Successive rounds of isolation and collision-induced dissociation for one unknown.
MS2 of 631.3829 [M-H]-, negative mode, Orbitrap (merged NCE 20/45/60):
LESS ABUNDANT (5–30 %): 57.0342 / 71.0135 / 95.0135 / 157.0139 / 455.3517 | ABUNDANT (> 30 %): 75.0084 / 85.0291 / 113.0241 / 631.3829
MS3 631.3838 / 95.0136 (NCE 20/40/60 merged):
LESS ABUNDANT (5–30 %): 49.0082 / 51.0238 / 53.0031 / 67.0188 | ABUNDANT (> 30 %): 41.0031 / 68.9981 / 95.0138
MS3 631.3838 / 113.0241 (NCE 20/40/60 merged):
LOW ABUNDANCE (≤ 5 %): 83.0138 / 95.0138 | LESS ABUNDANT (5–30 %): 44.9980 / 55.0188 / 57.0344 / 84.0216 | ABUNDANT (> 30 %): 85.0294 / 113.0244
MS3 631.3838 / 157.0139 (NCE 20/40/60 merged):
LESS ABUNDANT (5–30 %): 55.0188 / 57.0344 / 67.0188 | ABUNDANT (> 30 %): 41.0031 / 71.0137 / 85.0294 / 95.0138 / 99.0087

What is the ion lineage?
C36H55O9-, minus C31H52O7 gives C5H3O2-
C36H55O9-, minus C31H50O6 gives C5H5O3-
C36H55O9-, minus C30H50O4 gives C6H5O5-
Question: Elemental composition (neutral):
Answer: C36H56O9
Question: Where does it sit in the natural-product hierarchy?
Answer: Terpenoids; Triterpenoids; Oleanane triterpenoids
Question: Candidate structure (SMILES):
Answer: CC1(C)CCC2(C(=O)O)CCC3(C)C(=CCC4C5(C)CCC(OC6OC(C(=O)O)C(O)C(O)C6O)C(C)(C)C5CCC43C)C2C1
Question: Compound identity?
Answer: Calenduloside E
